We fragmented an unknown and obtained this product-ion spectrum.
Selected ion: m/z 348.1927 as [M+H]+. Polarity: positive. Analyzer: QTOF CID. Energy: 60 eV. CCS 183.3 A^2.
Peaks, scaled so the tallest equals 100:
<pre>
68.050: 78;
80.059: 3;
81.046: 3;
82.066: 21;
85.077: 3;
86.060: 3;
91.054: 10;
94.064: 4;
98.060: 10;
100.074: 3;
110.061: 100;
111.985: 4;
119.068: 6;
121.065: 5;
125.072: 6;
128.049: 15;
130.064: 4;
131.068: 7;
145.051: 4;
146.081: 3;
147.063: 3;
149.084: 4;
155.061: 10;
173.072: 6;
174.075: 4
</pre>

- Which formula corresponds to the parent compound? C18H25N3O4
- Identified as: 2-(cyclopropylmethoxy)-N,N-bis[(3,5-dimethyl-1,2-oxazol-4-yl)methyl]acetamide
- Can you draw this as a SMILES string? Cc1noc(C)c1CN(Cc1c(C)noc1C)C(=O)COCC1CC1
